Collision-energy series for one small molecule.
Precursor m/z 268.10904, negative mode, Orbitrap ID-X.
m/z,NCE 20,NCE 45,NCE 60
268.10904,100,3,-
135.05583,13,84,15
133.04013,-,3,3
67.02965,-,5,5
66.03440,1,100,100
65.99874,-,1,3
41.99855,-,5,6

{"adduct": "[M-H]-", "formula": "C15H15N3O2", "smiles": "O=C(NCc1ccccc1)c1cc(=O)[nH]c(C2CC2)n1"}
